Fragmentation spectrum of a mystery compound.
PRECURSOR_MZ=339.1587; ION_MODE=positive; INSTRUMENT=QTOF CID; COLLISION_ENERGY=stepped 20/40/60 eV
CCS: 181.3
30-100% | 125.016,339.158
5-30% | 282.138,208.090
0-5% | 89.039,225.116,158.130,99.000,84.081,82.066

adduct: [M+H]+
formula: C16H23ClN4O2
smiles: NCC(=O)NCC(=O)NC1CCN(Cc2ccc(Cl)cc2)CC1
